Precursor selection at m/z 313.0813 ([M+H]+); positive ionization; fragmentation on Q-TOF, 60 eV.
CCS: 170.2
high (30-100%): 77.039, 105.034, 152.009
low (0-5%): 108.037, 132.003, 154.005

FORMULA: C17H13FN2OS
GROUPS: amide, benzene ring, thiazole, aryl fluoride
SMILES: O=C(NCc1nc(-c2ccccc2F)cs1)c1ccccc1
